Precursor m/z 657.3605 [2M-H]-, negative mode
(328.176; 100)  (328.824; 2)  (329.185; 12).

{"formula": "C17H23N5O2", "precursor_ion": "C34H45N10O4-", "fragments": "328.176 C17H22N5O2-", "instrument": "Bruker timsTOF Pro 2", "collision_energy": "20/40/60 eV combined", "ccs": "260.3"}
